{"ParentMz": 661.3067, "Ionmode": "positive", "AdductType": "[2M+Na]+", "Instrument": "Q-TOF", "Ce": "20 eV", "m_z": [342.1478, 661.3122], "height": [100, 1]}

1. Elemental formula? C18H22FNO3
2. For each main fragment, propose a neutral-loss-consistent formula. 342.1478 C18H22FNNaO3+
